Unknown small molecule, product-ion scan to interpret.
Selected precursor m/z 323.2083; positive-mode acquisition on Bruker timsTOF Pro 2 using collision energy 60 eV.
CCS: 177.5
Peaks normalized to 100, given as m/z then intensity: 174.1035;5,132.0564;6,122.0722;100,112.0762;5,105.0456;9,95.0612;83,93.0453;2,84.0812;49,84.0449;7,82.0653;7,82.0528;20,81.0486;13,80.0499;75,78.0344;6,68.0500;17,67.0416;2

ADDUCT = [M+H]+
NEUTRAL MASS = 322.2005
FRAGMENTS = 122.0722 C6H8N3+; 95.0612 C5H7N2+; 80.0499 C5H6N+
FORMULA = C16H26N4O3
RDBE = 6
SMILES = CCCc1nc(CN2CC(OC)CC2C(=O)N2CCCC2)no1
